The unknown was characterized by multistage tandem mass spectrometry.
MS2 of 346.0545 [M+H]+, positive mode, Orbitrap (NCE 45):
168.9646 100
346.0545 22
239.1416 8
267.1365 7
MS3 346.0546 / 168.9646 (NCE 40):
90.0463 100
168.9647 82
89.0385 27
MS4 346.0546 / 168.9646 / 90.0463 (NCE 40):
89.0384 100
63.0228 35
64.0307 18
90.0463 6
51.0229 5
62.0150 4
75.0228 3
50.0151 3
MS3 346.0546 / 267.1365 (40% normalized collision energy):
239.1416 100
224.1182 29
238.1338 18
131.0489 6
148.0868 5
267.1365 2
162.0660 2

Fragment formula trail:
C16H17BrN3O+, minus C9H11N3O gives C7H6Br+, minus Br gives C7H6+
C16H17BrN3O+, minus Br gives C16H17N3O+
Question: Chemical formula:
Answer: C16H16BrN3O
Question: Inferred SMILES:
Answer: Cc1nc(C)c2c(n1)N(Cc1ccc(Br)cc1)C(=O)CC2
